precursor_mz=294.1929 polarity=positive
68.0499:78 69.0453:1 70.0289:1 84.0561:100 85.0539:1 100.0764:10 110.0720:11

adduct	[M+H]+
formula	C14H23N5O2
rdbe	6
smiles	CCC1CC1NC(=O)N1CC(OC)CC1c1nncn1C
instrument	Bruker timsTOF Pro 2
collision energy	60 eV
ccs	173.8
